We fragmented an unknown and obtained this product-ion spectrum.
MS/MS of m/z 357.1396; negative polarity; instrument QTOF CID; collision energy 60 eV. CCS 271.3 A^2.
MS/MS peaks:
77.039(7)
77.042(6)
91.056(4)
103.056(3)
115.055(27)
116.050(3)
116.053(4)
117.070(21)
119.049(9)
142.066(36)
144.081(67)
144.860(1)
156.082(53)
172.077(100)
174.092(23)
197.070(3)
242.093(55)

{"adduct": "[M-H]-", "neutral_mass": "358.1463", "precursor_ion": "C18H21N4O2S-", "fragments": "174.092 C11H12NO-, 172.077 C11H10NO-, 144.081 C10H10N-, 142.066 C10H8N-, 119.049 C8H7O-, 117.070 C9H9-, 115.055 C9H7-, 77.039 C6H5-", "formula": "C18H22N4O2S", "rdbe": "10", "groups": "urea, benzene ring, pyrrolidine", "name": "N-(5-butyl-1,3,4-thiadiazol-2-yl)-3H-spiro[2-benzofuran-1,3'-pyrrolidine]-1'-carboxamide", "smiles": "CCCCc1nnc(NC(=O)N2CCC3(C2)OCc2ccccc23)s1"}
